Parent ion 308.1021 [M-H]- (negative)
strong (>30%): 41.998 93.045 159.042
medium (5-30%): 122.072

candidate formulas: C7H16ClF4N7 (+0.6 ppm), C15H14F3N3O (+1.6 ppm), C9H19N5O5S (-4.2 ppm), C14H19ClF3NO (-4.4 ppm); 19 CHNOPSFCl formulas within 5 ppm
formula: C15H14F3N3O
name: 1-{1H,4H,5H,6H,7H-IMIDAZO[4,5-C]PYRIDIN-5-YL}-2-[3-(TRIFLUOROMETHYL)PHENYL]ETHAN-1-ONE
smiles: O=C(Cc1cccc(C(F)(F)F)c1)N1CCc2nc[nH]c2C1
instrument: Orbitrap ID-X
collision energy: NCE 60
